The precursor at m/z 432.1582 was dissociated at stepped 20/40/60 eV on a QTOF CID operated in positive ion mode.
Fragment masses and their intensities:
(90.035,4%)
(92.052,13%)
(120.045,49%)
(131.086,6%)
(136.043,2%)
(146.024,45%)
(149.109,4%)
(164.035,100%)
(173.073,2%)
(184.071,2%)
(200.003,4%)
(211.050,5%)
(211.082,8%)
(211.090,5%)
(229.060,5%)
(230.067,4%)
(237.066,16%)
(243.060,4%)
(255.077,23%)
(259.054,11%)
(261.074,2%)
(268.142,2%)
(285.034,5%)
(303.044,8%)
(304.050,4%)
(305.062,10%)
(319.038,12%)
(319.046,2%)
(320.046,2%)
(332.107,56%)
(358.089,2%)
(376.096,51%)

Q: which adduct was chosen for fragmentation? [M+H]+. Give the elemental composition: C21H25N3O5S. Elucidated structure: CC(C)(C)OC(=O)Nc1ccc(C(=O)Nc2cccc(S(=O)(=O)NC3CC3)c2)cc1.
